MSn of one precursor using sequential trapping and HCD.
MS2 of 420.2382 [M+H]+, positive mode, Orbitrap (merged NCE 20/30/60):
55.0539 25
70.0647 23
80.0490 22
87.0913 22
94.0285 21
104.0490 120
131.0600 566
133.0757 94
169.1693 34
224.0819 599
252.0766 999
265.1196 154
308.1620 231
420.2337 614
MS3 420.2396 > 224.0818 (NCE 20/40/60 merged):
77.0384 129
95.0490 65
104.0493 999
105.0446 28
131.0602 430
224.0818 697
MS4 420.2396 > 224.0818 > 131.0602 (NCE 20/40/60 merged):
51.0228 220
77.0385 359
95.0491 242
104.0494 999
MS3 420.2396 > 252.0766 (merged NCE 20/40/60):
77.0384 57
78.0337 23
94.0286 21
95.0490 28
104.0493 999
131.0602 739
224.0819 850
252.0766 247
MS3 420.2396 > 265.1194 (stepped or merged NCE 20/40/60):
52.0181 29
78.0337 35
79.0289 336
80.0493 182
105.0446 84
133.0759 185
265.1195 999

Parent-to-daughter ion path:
C24H30N5O2+ -(C11H20N2O)-> C13H10N3O+ -(C5H3NO)-> C8H7N2+
C24H30N5O2+ -(C10H20N2)-> C14H10N3O2+
Formula	C24H29N5O2
Name	1-(4-CYCLOHEXYLPIPERAZIN-1-YL)-2-[2-(5-PHENYL-1,3,4-OXADIAZOL-2-YL)-1H-PYRROL-1-YL]ETHAN-1-ONE
Smiles	c1(-c2nnc(-c3cccn3CC(=O)N3CCN(C4CCCCC4)CC3)o2)ccccc1
